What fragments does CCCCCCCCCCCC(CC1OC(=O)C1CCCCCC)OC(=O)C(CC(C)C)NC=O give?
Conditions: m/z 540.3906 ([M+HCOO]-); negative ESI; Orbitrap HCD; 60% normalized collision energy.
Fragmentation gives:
strong (>30%): 44.9978 [CHO2-] 140.0712 [C7H10NO2-] 158.0820 [C7H12NO3-]
